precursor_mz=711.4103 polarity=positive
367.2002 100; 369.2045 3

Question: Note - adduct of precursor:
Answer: [2M+Na]+
Question: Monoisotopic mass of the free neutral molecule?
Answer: 344.2100
Question: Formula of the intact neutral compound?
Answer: C20H28N2O3
Question: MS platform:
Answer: Bruker timsTOF Pro 2
Question: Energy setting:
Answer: 20 eV
Question: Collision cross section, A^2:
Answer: 265.5
